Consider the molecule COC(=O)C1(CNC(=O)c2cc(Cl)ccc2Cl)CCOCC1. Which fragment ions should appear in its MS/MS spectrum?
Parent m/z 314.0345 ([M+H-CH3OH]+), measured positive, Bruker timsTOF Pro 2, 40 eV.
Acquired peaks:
69.0694 3 C5H9+
79.0543 5 C6H7+
97.0650 28 C6H9O+
144.9610 13 C6H3Cl2+
172.9563 100 C7H3Cl2O+
